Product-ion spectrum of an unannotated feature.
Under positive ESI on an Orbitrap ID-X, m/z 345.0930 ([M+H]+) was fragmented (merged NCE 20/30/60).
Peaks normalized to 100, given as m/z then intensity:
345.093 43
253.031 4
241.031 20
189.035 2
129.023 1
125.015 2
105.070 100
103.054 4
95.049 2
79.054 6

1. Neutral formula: C17H17ClN4S
2. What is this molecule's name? 3-(4-chlorobenzyl)-5-[(2-methylbenzyl)sulfanyl]-4H-1,2,4-triazol-4-amine
3. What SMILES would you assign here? Cc1ccccc1CSc1nnc(Cc2ccc(Cl)cc2)n1N
